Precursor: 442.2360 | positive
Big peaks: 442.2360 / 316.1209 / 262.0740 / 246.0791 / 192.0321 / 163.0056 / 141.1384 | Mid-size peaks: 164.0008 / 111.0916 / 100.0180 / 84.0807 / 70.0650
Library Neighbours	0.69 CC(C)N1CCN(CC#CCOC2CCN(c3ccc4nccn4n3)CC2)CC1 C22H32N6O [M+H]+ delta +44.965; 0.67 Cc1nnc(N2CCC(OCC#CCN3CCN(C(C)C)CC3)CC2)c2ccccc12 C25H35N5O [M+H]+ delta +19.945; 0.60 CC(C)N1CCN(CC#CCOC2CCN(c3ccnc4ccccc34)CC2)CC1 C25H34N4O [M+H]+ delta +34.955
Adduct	[M+H]+
Candidate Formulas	C22H36FN3OS2 (+0.8 ppm), C24H32ClN5O (-1.8 ppm), C19H29F2N7O3 (-2.9 ppm); 51 CHNOPSFCl formulas within 5 ppm
Formula	C24H32ClN5O
Diagnostic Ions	84.0807 = tetrahydropyridinium (piperidine type)
Smiles	CC(C)N1CCN(CC#CCOC2CCN(c3ncnc4ccc(Cl)cc34)CC2)CC1
Instrument	Orbitrap ID-X, MSn scans merged into one pseudo-MS2
Collision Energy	NCE 20/40/45/60 merged
